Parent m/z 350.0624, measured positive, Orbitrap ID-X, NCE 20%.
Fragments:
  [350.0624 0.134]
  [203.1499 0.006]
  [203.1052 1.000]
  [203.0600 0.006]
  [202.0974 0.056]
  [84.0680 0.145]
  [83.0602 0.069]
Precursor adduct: [M+H]+. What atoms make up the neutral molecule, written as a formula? C15H15N3O3S2. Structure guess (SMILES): Cc1c(NS(=O)(=O)c2cccs2)c(=O)n(-c2ccccc2)n1C.
